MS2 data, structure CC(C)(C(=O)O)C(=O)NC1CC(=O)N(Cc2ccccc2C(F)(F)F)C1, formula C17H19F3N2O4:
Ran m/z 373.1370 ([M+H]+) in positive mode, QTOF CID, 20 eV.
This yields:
[m/z = 159.043, intensity = 4, label = C8H6F3+; m/z = 194.078, intensity = 3, label = C11H10F2N+; m/z = 222.074, intensity = 54; m/z = 242.080, intensity = 100, label = C12H11F3NO+; m/z = 299.137, intensity = 4, label = C15H18F3N2O+; m/z = 311.138, intensity = 4, label = C16H18F3N2O+; m/z = 353.132, intensity = 13, label = C17H19F2N2O4+; m/z = 355.127, intensity = 7, label = C17H18F3N2O3+; m/z = 373.138, intensity = 72, label = C17H20F3N2O4+]
